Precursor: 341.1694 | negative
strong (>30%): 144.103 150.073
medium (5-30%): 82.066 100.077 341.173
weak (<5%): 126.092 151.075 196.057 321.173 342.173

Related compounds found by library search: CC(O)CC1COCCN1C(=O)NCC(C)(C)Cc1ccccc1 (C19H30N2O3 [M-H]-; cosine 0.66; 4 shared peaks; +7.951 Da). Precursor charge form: [M-H]-. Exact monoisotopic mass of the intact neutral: 342.1755. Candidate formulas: C17H24F2N2O3 (+3.4 ppm), C18H31O2PS (-4.6 ppm), C14H31ClN2O3S (+6.7 ppm), C12H22F4N6O (-7.1 ppm), C13H31N2O4PS (+7.2 ppm); 44 CHNOPSFCl formulas within 10 ppm. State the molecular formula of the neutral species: C17H24F2N2O3. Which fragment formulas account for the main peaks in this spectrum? 150.073 C9H9FN-; 144.103 C7H14NO2-; 100.077 C5H10NO-. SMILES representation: CC(O)CC1COCCN1C(=O)NCC(C)c1ccc(F)cc1F. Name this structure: N-[2-(2,4-difluorophenyl)propyl]-3-(2-hydroxypropyl)morpholine-4-carboxamide. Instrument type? Bruker timsTOF Pro 2. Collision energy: 20 eV. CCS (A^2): 178.8.
